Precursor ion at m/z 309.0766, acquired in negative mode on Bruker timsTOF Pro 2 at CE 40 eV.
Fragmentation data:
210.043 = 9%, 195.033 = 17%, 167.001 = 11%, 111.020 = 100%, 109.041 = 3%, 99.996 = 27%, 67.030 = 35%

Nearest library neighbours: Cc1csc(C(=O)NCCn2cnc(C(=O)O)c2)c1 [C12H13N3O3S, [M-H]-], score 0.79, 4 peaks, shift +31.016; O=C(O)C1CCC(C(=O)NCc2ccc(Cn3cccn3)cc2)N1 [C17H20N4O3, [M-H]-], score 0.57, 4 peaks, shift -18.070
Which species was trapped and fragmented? [M-H]-
Which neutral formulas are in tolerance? C13H15ClN4O3 (+2.0 ppm), C13H14F4O4 (+3.4 ppm), C13H17F3O3S (-3.8 ppm), C10H18F4O4S (-7.5 ppm), C14H18N2O2S2 (+9.4 ppm); 64 CHNOPSFCl formulas within 10 ppm
Assigned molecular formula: C13H15ClN4O3
Assign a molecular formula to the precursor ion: C13H14ClN4O3-
Annotate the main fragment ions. 167.001 C7H4ClN2O-; 111.020 C4H3N2O2-; 109.041 C5H5N2O-; 99.996 C4H3ClN-; 67.030 C3H3N2-
What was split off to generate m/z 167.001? C6H10N2O2
Suggested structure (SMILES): C(=O)(NCCn1cnc(C(=O)O)c1)c1cc(Cl)cn1CC
